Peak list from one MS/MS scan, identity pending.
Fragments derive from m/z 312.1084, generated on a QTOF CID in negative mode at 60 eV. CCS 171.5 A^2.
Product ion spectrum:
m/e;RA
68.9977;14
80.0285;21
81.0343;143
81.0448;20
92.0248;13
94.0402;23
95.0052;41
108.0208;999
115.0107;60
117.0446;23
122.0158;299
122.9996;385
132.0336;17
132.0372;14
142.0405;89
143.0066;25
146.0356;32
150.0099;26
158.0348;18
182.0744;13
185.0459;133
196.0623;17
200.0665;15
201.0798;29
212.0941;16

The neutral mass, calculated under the [M-H]- assumption, is 312.1084 + 1.0073 = 313.1157 Da.
Elemental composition C13H14F3N5O (+2.0 ppm, RDBE 8), picked from 37 formulas within 10 ppm.
Given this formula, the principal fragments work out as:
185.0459 C9H5N4O-, loss of C4H8F3N
146.0356 C7H4N3O-, loss of C6H9F3N2
122.0158 C5HFN3-, loss of C8H12F2N2O
108.0208 C4H2N3O-, loss of C9H11F3N2
Which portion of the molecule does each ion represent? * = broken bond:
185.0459 *c1ncccc1C(=O)Nc1cnn(*)c1
108.0208 *C(=O)Nc1cnn(*)c1
Record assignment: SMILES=CN(C)c1ncccc1C(=O)Nc1cnn(CC(F)(F)F)c1; formula=C13H14F3N5O
